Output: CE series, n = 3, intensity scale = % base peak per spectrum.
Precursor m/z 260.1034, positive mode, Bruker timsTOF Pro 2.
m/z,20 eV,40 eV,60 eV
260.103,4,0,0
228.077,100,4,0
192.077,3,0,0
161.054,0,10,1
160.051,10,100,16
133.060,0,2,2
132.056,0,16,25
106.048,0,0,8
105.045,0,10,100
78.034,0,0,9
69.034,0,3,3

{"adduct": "[M+H]+", "fragments": "228.077 C12H10N3O2+, 160.051 C8H6N3O+, 132.056 C7H6N3+", "formula": "C13H13N3O3", "smiles": "COC(=O)c1cccc2[nH]c(NC(=O)C3CC3)nc12"}
